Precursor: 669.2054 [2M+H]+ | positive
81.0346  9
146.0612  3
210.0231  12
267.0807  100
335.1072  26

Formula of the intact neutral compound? C16H18N2O4S. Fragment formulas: 210.0231 C9H8NO3S+; 146.0612 C9H8NO+; 81.0346 C5H5O+. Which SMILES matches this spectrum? CCN(Cc1ccoc1)S(=O)(=O)c1ccc2c(c1)C(=O)NCC2. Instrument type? Bruker timsTOF Pro 2. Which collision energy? 40 eV. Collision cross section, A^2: 241.5.
